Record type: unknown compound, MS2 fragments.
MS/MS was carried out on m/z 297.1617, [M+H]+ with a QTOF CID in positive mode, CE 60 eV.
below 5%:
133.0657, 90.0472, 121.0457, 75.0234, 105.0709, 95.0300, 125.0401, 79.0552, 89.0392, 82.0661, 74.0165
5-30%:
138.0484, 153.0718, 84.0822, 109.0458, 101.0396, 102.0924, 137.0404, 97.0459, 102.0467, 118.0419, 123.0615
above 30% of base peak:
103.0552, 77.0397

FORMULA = C15H21FN2O3
SMILES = COc1cccc(F)c1C(C)NC(=O)N1CCCC1CO
